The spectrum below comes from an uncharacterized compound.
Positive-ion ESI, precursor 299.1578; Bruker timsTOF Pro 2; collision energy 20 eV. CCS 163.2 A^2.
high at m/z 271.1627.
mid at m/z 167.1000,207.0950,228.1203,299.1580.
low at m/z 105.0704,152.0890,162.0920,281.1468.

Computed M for [M+H]+: 299.1578 - 1.0073 = 298.1505
formula_candidates=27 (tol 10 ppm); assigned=C15H20F2N2O2; error=+4.2 ppm; rdbe=6
Interpretation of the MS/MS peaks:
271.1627 C14H21F2N2O+, loss of carbon monoxide (CO)
228.1203 C12H16F2NO+, loss of C3H5NO
207.0950 C8H13F2N2O2+, loss of C7H8
167.1000 C6H13F2N2O+, loss of C9H8O
Identified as Cc1ccccc1C1C(=O)NCCN1CCOCC(F)F (molecular formula C15H20F2N2O2).
